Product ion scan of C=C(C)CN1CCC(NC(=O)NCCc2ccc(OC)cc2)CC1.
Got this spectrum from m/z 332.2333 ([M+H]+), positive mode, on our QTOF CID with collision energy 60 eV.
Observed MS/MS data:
```text
(79.0544;0.373) C6H7+
(82.0655;0.926) C5H8N+
(84.0812;1.000) C5H10N+
(103.0552;0.350) C8H7+
(105.0708;0.795) C8H9+
(125.0721;0.327) C6H9N2O+
(135.0813;0.558) C9H11O+
(138.1288;0.959) C9H16N+
```
